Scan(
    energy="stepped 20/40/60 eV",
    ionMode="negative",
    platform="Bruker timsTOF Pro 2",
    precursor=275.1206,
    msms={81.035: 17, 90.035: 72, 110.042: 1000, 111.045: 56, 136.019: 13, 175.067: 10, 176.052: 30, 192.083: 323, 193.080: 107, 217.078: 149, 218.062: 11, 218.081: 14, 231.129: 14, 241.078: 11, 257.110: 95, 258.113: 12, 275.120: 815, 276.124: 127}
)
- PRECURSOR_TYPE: [M-H]-
- Formula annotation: C15H17FN2O2
- Deduced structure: CC1CC1C(=O)Nc1ccc(F)cc1C(=O)NC1CC1
